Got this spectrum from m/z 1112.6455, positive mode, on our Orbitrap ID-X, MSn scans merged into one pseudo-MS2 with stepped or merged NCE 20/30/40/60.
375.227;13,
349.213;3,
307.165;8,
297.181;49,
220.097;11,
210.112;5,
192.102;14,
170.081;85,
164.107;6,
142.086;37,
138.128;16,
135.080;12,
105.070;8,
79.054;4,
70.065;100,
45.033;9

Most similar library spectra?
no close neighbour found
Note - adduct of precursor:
[M+H]+
Which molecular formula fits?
C57H89N7O15
What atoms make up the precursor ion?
C57H90N7O15+
Top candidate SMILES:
CCC(C)C1NC(=O)C(NC(=O)C(CC(C)C)N(C)C(=O)C2CCCN2C(=O)C(C)O)C(C)OC(=O)C(Cc2ccc(OC)cc2)N(C)C(=O)C2CCCN2C(=O)C(CC(C)C)NC(=O)C(C)C(=O)C(C(C)C)OC(=O)CC1O
Name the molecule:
Didemnin B
Which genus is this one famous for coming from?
Trididemnum
